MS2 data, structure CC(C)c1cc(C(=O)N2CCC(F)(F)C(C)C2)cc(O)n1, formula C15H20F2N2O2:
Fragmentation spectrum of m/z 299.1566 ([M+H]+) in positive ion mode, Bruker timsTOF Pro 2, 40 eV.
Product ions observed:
91.055, 7
93.070, 9
99.061, 10
118.066, 6
119.050, 14
120.081, 10
123.068, 15
134.078, 16
136.076, 7
137.083, 7
138.092, 24
142.066, 7
146.061, 9
164.071, 15
166.086, 8
193.098, 44
279.151, 16
283.126, 15
284.132, 19
299.157, 100
CCS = 174.9
